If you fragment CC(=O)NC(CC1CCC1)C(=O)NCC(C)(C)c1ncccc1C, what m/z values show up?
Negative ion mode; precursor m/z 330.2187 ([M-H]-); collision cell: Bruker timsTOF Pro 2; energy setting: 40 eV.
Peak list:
98.025[4] [C4H4NO2-], 110.059[3] [C6H8NO-], 124.076[8] [C7H10NO-], 134.097[100] [C9H12N-], 138.094[4],
141.103[18] [C7H13N2O-], 166.085[12], 183.112[3] [C9H15N2O2-], 189.107[4], 195.114[61] [C10H15N2O2-],
288.209[67] [C17H26N3O-], 330.223[9]
